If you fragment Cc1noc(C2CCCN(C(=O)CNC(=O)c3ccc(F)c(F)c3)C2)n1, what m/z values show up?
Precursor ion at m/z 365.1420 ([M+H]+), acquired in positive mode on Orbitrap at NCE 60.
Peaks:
strong (>30%): 141.015 139.086
medium (5-30%): 84.080 82.065 168.113
weak (<5%): 55.054 44.049 125.071
